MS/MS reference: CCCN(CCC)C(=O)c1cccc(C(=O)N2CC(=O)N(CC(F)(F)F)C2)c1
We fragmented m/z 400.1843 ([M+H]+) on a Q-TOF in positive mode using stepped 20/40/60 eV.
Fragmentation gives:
77.0394 = 51
91.0550 = 57
105.0342 = 153
119.0861 = 21
132.0450 = 40
133.0292 = 1000
160.0399 = 106
190.0868 = 42
232.1338 = 687 C14H18NO2+
261.1606 = 72
289.1554 = 24 C16H21N2O3+
299.0646 = 102 C13H10F3N2O3+
400.1854 = 915 C19H25F3N3O3+
